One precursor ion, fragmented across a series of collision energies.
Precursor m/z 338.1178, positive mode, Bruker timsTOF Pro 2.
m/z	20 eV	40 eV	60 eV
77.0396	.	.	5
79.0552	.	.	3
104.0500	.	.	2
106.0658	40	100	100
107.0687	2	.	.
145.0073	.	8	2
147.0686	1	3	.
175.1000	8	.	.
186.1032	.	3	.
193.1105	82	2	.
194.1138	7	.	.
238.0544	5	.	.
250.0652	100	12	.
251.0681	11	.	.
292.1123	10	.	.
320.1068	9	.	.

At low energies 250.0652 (C11H12N3O2S+) dominates the spectrum; 106.0658 (C7H8N+) does so at high energies.
Q: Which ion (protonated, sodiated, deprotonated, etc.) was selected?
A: [M+H]+
Q: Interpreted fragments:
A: 250.0652 C11H12N3O2S+; 193.1105 C11H15NO2+; 106.0658 C7H8N+
Q: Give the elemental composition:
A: C15H19N3O4S
Q: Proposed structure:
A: CCC(Cc1ccc(NS(=O)(=O)c2ccn(C)n2)cc1)C(=O)O
